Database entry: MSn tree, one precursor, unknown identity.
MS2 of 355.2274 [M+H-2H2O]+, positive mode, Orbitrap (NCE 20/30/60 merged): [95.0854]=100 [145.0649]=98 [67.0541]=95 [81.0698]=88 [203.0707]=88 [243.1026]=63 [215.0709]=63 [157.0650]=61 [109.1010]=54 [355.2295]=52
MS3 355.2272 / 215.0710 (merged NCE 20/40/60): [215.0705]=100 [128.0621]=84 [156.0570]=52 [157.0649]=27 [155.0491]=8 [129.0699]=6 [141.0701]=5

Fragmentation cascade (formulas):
C23H31O3+, minus C10H20 gives C13H11O3+
{"formula": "C23H34O5", "smiles": "CCCCCC(O)CCC1C(O)CC2Cc3c(cccc3OCC(=O)O)CC21", "name": "Treprostinil"}
